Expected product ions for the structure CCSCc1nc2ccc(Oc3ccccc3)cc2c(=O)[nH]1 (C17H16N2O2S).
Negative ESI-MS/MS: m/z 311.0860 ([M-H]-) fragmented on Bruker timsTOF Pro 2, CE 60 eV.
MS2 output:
mz,Int.
118.030,18
146.048,50
162.002,4
172.027,4
173.036,32
174.044,100
205.008,27
CCS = 179.9
